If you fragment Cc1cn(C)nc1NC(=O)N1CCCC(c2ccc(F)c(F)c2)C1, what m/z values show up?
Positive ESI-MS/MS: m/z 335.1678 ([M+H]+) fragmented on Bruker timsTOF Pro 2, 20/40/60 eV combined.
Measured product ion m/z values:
strong (>30%): 138.067 [C6H8N3O+]
medium (5-30%): 335.169 [C17H21F2N4O+] 198.110 [C11H14F2N+] 127.036 [C7H5F2+]
weak (<5%): 110.072 153.052 [C9H7F2+]
Collision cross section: 179.4
